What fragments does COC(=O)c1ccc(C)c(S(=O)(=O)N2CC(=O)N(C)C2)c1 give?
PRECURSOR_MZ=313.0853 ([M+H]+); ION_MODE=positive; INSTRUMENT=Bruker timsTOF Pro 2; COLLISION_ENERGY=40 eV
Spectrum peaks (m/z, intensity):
210.023 91 C9H8NO3S+
183.012 12 C8H7O3S+
180.996 50 C8H5O3S+
153.001 30 C7H5O2S+
151.993 35 C7H4O2S+
149.061 100 C9H9O2+
135.045 22 C8H7O2+
134.991 20 C7H3OS+
134.037 28 C8H6O2+
121.066 96 C8H9O+
119.050 70 C8H7O+
117.034 68 C8H5O+
106.042 18 C7H6O+
99.056 20 C4H7N2O+
91.055 94 C7H7+
89.039 28 C7H5+
CCS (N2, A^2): 162.9
